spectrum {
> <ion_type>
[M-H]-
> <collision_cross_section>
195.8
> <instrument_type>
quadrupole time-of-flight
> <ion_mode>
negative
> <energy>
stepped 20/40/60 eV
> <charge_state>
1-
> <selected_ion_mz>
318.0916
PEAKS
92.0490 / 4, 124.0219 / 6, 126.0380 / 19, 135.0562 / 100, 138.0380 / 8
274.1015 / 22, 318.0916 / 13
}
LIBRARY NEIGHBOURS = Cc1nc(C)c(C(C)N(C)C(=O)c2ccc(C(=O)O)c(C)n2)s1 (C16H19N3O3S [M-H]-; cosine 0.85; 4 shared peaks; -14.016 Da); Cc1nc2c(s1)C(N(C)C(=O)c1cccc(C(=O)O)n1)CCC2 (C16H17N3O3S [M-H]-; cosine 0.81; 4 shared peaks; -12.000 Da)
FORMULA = C15H17N3O3S
NEUTRAL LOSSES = CO2 (carbon dioxide) to 274.1015
RDBE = 9
GROUPS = carboxylic acid, amide, pyridine, thiazole
SMILES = CCc1cnc(CCNC(=O)c2ccc(C(=O)O)c(C)n2)s1
